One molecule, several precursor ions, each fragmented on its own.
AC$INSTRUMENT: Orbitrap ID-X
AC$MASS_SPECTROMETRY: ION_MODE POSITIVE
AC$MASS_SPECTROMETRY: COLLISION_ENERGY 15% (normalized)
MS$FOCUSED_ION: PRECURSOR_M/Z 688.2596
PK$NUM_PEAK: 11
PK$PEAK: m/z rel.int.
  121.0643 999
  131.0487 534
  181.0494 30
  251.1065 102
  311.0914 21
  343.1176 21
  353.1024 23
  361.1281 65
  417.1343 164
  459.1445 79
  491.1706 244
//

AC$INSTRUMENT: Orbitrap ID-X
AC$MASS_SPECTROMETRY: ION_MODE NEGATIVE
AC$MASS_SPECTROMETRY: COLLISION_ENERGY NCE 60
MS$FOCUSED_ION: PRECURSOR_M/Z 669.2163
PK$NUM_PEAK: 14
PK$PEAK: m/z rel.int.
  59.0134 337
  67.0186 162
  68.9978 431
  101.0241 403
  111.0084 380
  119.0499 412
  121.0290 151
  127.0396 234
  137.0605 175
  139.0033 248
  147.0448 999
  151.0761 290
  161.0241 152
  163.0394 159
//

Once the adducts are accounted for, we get 670.2258 from 688.2596 as [M+NH4]+, 670.2236 from 669.2163 as [M-H]-.
Proposed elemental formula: C34H38O14
Assigned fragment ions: from the [M-H]- precursor, 147.0448 C9H7O2-, 119.0499 C8H7O-, 111.0084 C5H3O3-, 101.0241 C4H5O3-, 68.9978 C3HO2-
Identify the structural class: Prenol lipids / Terpene glycosides
Report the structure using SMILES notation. O1C(CO)C(O)C(O)C(O)C1OC1OC=C(C(=O)OC)C(CC(=O)OCCc2ccc(O)cc2)C1=CCOC(=O)C=Cc1ccccc1
